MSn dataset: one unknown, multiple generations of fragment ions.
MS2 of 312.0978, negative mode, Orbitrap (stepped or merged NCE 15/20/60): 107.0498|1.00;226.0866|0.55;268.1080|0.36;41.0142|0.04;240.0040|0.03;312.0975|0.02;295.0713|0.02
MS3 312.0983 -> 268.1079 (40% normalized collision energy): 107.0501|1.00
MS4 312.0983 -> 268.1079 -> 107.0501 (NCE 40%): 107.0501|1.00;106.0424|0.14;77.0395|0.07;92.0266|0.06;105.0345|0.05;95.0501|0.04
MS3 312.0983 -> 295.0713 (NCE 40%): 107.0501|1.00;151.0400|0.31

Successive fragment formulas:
C16H14N3O4- -(CO2)-> C15H14N3O2- -(C8H7N3O)-> C7H7O-
C16H14N3O4- -(H3N)-> C16H11N2O4-
Adduct	[M-H]-
Formula	C16H15N3O4
Smiles	NC(N)=Nc1ccc(C(=O)Oc2ccc(CC(=O)O)cc2)cc1
